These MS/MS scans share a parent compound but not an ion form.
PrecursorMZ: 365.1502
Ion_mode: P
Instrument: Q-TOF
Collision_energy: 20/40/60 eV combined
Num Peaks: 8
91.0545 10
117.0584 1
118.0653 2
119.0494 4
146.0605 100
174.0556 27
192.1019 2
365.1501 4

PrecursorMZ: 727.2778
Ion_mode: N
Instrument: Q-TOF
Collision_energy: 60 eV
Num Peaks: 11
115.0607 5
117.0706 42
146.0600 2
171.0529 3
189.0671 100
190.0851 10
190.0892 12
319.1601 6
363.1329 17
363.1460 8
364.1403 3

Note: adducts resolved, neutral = 364.1429 from 365.1502 as [M+H]+; 364.1425 from 727.2778 as [2M-H]-.
1. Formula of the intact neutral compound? C21H20N2O4
2. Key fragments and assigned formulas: from the [2M-H]- precursor, 190.0892 C11H12NO2-; 189.0671 C10H9N2O2-; 117.0706 C9H9-
3. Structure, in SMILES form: O=C(CN1Cc2ccccc2C1=O)N1CC(C(=O)O)C(c2ccccc2)C1
